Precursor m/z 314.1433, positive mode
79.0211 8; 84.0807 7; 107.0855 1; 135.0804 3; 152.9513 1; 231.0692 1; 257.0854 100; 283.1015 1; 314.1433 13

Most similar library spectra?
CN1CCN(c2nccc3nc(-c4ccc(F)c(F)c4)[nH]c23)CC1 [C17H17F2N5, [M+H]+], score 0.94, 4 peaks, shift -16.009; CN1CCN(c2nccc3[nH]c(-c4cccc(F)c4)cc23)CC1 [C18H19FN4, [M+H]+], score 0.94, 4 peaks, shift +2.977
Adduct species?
[M+H]+
Based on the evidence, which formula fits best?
C16H19N5S
Which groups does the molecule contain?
tertiary amine; aniline nitrogen; benzene ring; piperazine; pyrimidine
Enter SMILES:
Cc1nc(N2CCN(C)CC2)nc2c1Nc1ccccc1S2
Instrument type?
Orbitrap ID-X
Collision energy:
NCE 30
